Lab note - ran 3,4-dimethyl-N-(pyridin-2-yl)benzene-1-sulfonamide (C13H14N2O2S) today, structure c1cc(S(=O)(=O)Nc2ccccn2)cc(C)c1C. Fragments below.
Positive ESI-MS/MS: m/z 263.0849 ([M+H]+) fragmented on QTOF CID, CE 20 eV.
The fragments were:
94.0530 6
105.0704 36
133.0768 3
157.0070 2
169.0326 32
197.1082 27
245.0750 6
263.0859 100
